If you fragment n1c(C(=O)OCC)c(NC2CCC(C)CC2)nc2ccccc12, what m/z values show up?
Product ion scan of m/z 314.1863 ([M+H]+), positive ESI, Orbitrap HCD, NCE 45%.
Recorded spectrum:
144.0556 (1000) C8H6N3+; 146.0712 (874) C8H8N3+; 55.0543 (609) C4H7+; 218.0927 (515) C11H12N3O2+; 190.0612 (445) C9H8N3O2+;
162.0662 (296) C8H8N3O+; 242.1655 (180) C15H20N3+; 97.1011 (160) C7H13+; 314.1865 (136) C18H24N3O2+; 172.0506 (132) C9H6N3O+;
69.0698 (74) C5H9+; 159.0917 (67) C10H11N2+; 132.0681 (66); 268.1448 (65) C16H18N3O+; 122.0236 (62);
122.0600 (54)
